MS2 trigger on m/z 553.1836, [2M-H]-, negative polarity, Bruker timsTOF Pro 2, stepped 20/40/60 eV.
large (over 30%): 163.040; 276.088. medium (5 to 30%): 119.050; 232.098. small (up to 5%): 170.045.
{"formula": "C14H15NO5", "fragments": "276.088 C14H14NO5-; 232.098 C13H14NO3-; 170.045 C7H8NO4-; 119.050 C8H7O-", "groups": "carboxylic acid, amide, benzene ring, morpholine", "name": "4-(2,3-dihydro-1-benzofuran-2-carbonyl)morpholine-3-carboxylic acid", "smiles": "O=C(O)C1COCCN1C(=O)C1Cc2ccccc2O1"}
